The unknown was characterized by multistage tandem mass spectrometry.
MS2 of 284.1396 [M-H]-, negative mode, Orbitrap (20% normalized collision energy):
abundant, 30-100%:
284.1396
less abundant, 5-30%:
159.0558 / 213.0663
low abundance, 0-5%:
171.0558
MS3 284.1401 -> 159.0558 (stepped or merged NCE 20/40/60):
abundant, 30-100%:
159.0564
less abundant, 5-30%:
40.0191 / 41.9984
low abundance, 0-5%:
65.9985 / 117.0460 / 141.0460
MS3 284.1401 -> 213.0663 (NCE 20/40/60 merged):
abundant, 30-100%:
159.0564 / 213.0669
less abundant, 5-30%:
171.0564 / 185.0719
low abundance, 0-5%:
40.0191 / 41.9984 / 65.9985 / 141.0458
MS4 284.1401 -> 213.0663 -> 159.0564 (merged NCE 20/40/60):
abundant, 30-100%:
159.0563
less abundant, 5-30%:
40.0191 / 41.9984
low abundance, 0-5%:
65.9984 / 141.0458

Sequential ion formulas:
C16H18N3O2- -(C7H11NO)-> C9H7N2O-
C16H18N3O2- -(C4H9N)-> C12H9N2O2- -(C3H2O)-> C9H7N2O-
Formula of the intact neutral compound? C16H19N3O2
Give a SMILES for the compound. CC1CC1NC(=O)CCCc1nc2ccccc2c(=O)[nH]1
